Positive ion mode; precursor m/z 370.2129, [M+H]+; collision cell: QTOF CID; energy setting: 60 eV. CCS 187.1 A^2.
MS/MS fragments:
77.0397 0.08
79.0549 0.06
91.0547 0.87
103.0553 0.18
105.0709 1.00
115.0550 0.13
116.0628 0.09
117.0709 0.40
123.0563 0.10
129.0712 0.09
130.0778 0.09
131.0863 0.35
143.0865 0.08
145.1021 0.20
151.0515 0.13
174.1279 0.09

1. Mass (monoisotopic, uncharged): 369.2052
2. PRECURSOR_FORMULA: C21H28N3O3+
3. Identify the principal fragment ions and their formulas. 145.1021 C11H13+; 131.0863 C10H11+; 117.0709 C9H9+; 105.0709 C8H9+; 91.0547 C7H7+
4. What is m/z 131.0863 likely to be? C10H11+
5. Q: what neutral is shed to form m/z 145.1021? C10H15N3O3
6. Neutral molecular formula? C21H27N3O3
7. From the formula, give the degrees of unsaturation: 10
8. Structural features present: amide, methoxy, benzene ring
9. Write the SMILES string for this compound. C1CC(C)(c2ccccc2)CCCN1C(=O)c1ccc(=O)n(CCOC)n1
10. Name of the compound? 2-(2-methoxyethyl)-6-(4-methyl-4-phenylazepane-1-carbonyl)-2,3-dihydropyridazin-3-one
